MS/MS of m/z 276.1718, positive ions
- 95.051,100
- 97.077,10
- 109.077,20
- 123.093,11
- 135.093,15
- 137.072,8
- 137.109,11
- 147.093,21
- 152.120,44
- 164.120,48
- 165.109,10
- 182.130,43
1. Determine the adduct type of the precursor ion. [M+H]+
2. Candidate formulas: C14H26ClNO2 (-2.5 ppm), C15H21N3O2 (+4.2 ppm), C10H19F2N7 (-9.0 ppm), C8H18FN9O (+9.8 ppm); 11 CHNOPSFCl formulas within 10 ppm
3. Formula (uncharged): C15H21N3O2
4. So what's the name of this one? 2-cyclobutylidene-N-[(2R,3S)-2-(1,5-dimethyl-1H-pyrazol-4-yl)oxolan-3-yl]acetamide
5. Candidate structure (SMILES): Cc1c(C2OCCC2NC(=O)C=C2CCC2)cnn1C
6. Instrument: Bruker timsTOF Pro 2
7. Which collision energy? 40 eV
